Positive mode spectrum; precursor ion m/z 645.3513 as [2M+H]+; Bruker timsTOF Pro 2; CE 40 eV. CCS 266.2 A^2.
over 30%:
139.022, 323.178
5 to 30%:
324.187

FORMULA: C17H26N2O2S
SMILES: Cc1scc(C(=O)N2CCC(C3CC(N)CCO3)CC2)c1C
NAME: 2-[1-(4,5-dimethylthiophene-3-carbonyl)piperidin-4-yl]oxan-4-amine
